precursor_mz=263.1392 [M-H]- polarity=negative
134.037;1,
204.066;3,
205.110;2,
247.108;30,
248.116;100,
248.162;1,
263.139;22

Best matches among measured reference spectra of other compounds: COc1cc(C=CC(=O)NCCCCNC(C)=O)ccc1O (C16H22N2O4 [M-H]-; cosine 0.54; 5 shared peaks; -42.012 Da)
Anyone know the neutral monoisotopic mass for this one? 264.1474
Top-ranked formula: C14H20N2O3
Which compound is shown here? Feruloylputrescine
What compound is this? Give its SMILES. COc1cc(C=CC(=O)NCCCCN)ccc1O
Common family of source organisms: Solanaceae
Instrument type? Orbitrap ID-X
Collision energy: NCE 30%
